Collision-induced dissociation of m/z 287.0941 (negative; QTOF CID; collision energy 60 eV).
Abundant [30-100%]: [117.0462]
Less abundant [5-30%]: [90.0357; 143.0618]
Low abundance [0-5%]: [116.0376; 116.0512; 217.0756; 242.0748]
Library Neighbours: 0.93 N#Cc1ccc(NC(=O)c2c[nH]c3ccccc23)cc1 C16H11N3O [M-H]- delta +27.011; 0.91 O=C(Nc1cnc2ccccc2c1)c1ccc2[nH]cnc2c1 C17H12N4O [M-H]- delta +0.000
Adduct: [M-H]-
Formula: C17H12N4O
Precursor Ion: C17H11N4O-
Groups: amide, benzene ring, pyridine, pyrazole
Name: N-(quinolin-6-yl)-1H-indazole-7-carboxamide
Smiles: O=C(Nc1ccc2ncccc2c1)c1cccc2cn[nH]c12
